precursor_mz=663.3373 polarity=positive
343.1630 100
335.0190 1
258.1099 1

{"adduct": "[2M+Na]+", "formula": "C17H24N2O4", "fragments": "343.1630 C17H24N2NaO4+", "rdbe": "7", "name": "2-methyl-3-{3-methyl-2-[(3-methylphenyl)formamido]butanamido}propanoic acid", "smiles": "Cc1cccc(C(=O)NC(C(=O)NCC(C)C(=O)O)C(C)C)c1", "instrument": "Bruker timsTOF Pro 2", "collision_energy": "40 eV", "ccs": "260.3"}
